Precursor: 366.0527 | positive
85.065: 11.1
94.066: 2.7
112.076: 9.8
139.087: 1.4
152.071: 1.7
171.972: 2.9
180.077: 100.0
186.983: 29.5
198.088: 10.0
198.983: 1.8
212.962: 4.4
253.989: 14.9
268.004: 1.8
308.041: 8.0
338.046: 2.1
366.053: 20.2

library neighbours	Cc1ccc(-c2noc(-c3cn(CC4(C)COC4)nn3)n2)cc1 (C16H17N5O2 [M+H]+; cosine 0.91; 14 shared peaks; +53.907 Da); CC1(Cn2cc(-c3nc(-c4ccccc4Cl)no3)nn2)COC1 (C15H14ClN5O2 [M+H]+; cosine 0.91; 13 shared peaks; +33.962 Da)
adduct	[M+H]+
candidate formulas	C15H13Cl2N5O2 (+2.2 ppm), C12H17FN3O3PS2 (+5.8 ppm), C12H13ClFN3O7 (+7.7 ppm); 140 CHNOPSFCl formulas within 10 ppm
formula	C15H13Cl2N5O2
precursor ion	C15H14Cl2N5O2+
fragments	212.962 C8H3Cl2N2O+, 186.983 C7H5Cl2N2+, 85.065 C5H9O+
name	3-(2,6-dichlorophenyl)-5-{1-[(3-methyloxetan-3-yl)methyl]-1H-1,2,3-triazol-4-yl}-1,2,4-oxadiazole
smiles	CC1(Cn2cc(-c3nc(-c4c(Cl)cccc4Cl)no3)nn2)COC1
instrument	Bruker timsTOF Pro 2
collision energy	20 eV
ccs	184.8
